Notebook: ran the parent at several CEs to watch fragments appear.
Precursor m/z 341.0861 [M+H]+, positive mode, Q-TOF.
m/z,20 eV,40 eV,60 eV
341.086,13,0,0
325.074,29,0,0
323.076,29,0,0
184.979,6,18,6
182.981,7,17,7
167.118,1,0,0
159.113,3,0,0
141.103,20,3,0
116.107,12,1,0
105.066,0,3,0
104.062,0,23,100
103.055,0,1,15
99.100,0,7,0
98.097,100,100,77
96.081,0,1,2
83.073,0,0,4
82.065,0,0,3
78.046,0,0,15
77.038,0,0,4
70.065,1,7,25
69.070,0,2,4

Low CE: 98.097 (C6H12N+) most intense. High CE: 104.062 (C8H8+) most intense.
1. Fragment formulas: 323.076 C15H20BrN2O+, 182.981 C8H8Br+, 141.103 C7H13N2O+, 116.107 C6H14NO+, 104.062 C8H8+, 103.055 C8H7+, 98.097 C6H12N+, 78.046 C6H6+
2. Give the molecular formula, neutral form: C15H21BrN2O2
3. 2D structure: CC(NC(=O)N1CCCC(C)(O)C1)c1ccc(Br)cc1
